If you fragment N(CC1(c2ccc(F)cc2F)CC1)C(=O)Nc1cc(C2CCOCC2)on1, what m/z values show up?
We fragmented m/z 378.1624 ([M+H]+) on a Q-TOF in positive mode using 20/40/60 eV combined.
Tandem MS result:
(378.163,0.490) = C19H22F2N3O3+
(212.103,0.792) = C9H14N3O3+
(195.077,0.246) = C9H11N2O3+
(184.094,0.272) = C10H12F2N+
(169.098,0.241) = C8H13N2O2+
(167.068,0.901) = C10H9F2+
(147.061,0.065)
(139.036,0.369) = C8H5F2+
(127.036,1.000) = C7H5F2+
(119.030,0.101)
Collision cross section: 192.3
